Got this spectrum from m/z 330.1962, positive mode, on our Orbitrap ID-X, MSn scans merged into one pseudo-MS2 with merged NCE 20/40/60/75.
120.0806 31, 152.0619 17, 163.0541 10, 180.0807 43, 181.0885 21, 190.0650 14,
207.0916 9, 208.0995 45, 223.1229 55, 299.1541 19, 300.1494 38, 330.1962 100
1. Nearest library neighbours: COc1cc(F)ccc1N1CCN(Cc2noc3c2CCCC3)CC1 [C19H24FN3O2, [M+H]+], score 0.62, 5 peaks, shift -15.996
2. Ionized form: [M+H]+
3. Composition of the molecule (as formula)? C22H23N3
4. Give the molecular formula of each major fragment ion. 300.1494 C20H18N3+, 299.1541 C21H19N2+, 223.1229 C15H15N2+, 208.0995 C14H12N2+, 181.0885 C13H11N+, 180.0807 C13H10N+, 152.0619 C12H8+, 120.0806 C8H10N+
5. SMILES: CC1=CC(=C(c2ccc(N)c(C)c2)c2ccc(N)c(C)c2)C=CC1=N
6. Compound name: new fuchsin free base
